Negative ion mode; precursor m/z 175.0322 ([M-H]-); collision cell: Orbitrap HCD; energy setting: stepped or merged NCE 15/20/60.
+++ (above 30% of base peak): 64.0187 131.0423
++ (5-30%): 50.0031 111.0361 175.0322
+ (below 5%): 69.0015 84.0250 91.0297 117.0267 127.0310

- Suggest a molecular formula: C6H6F2N2O2
- Can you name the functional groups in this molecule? carboxylic acid; pyrazole
- Proposed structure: Cn1ncc(C(=O)O)c1C(F)F
- Structure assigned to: 5-(difluoromethyl)-1-methyl-1H-pyrazole-4-carboxylic acid
